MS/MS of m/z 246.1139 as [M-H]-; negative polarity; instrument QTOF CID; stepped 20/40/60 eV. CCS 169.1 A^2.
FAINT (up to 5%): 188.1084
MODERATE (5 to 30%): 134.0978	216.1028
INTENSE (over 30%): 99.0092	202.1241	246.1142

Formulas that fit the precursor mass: C14H17NO3 (+1.3 ppm), C12H19F2NS (+2.2 ppm), C7H14FN7O2 (+7.6 ppm), C12H14FN5 (-8.7 ppm); 9 CHNOPSFCl formulas within 10 ppm
Molecular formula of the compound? C14H17NO3
Peak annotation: 216.1028 C13H14NO2-; 202.1241 C13H16NO-; 134.0978 C9H12N-; 99.0092 C4H3O3-
Can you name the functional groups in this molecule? carboxylic acid, lactam, benzene ring
What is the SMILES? CC(C)c1ccc(N2CC(C(=O)O)CC2=O)cc1
Known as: 5-oxo-1-[4-(propan-2-yl)phenyl]pyrrolidine-3-carboxylic acid
